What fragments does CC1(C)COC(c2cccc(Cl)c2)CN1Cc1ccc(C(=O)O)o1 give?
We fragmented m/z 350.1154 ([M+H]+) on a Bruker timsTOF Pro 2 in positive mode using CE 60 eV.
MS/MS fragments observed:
69.035 (11), 79.019 (100), 81.034 (6), 97.029 (59), 103.055 (3), 118.066 (4), 119.073 (5), 125.024 (76), 138.025 (3), 141.071 (3), 154.042 (3), 168.058 (2), 175.031 (3)
CCS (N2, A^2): 184.4
